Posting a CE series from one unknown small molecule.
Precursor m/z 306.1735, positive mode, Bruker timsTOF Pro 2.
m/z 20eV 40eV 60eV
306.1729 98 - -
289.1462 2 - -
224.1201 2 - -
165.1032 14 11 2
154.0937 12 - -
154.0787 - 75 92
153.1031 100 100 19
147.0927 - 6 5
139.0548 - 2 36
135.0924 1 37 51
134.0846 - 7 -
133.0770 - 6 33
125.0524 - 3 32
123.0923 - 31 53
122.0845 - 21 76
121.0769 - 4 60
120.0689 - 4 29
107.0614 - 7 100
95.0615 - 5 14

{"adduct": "[M+H]+", "fragments": "165.1032 C9H13N2O+, 154.0787 C7H9FN3+, 153.1031 C8H13N2O+, 125.0524 C6H6FN2+", "formula": "C15H20FN5O", "smiles": "CCc1ncnc(NCC2CCOC2c2nccn2C)c1F"}
